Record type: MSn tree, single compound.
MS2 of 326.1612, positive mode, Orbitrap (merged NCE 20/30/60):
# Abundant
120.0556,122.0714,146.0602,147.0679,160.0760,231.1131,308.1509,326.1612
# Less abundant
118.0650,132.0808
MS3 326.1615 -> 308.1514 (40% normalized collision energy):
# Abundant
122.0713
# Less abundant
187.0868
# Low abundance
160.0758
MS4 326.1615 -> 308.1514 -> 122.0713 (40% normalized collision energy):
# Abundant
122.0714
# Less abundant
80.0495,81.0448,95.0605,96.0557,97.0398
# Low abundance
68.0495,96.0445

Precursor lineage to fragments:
C17H20N5O2+ -(H2O)-> C17H18N5O+ -(C11H10N2O)-> C6H8N3+
1. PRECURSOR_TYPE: [M+H]+
2. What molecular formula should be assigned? C17H19N5O2
3. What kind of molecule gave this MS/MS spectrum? Organoheterocyclic compounds > Indoles and derivatives > N-alkylindoles
4. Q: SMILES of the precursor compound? Cn1ccc2c(OCC(=O)NCCNc3ncccn3)cccc21
